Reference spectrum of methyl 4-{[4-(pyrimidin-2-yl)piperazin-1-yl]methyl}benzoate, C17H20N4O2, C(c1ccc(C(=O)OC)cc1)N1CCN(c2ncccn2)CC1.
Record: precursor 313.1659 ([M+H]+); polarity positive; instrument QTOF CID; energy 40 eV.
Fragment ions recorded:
77.039   3 "C6H5+" / 91.055   4 "C7H7+" / 95.061   3 "C5H7N2+" / 96.056   13 "C4H6N3+" / 118.042   3 "C6H4N3+" / 120.056   3 "C6H6N3+" / 121.065   97 "C8H9O+" / 146.071   2 "C8H8N3+" / 148.088   7 "C8H10N3+" / 149.060   100 "C9H9O2+" / 150.103   2 "C8H12N3+" / 163.098   5 "C8H11N4+"
